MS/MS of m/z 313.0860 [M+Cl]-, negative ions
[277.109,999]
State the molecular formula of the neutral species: C16H14N4O. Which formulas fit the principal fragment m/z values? 277.109 C16H13N4O-. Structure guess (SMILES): O=C(NCc1ccccc1)c1cc(-c2ccncc2)n[nH]1. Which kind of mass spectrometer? Orbitrap ID-X. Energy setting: NCE 15%.
